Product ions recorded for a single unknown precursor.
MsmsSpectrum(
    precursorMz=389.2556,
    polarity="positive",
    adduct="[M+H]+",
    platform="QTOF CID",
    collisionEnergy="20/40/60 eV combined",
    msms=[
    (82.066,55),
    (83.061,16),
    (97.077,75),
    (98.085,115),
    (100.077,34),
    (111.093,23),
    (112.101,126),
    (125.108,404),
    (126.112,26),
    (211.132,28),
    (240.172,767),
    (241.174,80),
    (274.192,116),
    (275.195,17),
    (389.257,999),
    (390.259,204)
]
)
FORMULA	C21H32N4O3
GROUPS	amide; tertiary amine; benzene ring; piperazine; morpholine
SMILES	Cc1ccc(C)c(NC(=O)C(C)N2CCN(CC(=O)N3CCOCC3)CC2)c1
